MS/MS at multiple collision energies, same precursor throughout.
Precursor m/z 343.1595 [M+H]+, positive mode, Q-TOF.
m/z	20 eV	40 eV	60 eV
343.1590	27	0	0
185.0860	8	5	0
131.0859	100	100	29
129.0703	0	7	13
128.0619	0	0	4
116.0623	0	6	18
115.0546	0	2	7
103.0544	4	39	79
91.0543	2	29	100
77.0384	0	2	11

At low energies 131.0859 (C10H11+) dominates the spectrum; 91.0543 (C7H7+) does so at high energies.
Q: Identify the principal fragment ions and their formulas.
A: 131.0859 C10H11+; 129.0703 C10H9+; 116.0623 C9H8+; 103.0544 C8H7+; 91.0543 C7H7+; 77.0384 C6H5+
Q: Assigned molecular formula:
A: C18H22N4OS
Q: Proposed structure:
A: C1CN(C(=O)C2(c3ccccc3)CCC2)CCN1c1nc(C)ns1
